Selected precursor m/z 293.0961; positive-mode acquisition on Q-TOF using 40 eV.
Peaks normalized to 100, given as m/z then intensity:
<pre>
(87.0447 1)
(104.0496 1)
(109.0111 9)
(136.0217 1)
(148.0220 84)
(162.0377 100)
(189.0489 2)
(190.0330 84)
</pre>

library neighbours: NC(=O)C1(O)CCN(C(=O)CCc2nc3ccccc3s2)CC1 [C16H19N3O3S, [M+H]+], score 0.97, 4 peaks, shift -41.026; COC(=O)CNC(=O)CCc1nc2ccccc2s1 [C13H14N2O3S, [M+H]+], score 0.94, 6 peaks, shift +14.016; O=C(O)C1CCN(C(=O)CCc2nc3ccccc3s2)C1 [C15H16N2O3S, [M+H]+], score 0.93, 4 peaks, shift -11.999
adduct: [M+H]+
formula: C14H16N2O3S
groups: carboxylic acid; amide; benzene ring; thiazole
smiles: O=C(O)CCCNC(=O)CCc1nc2ccccc2s1
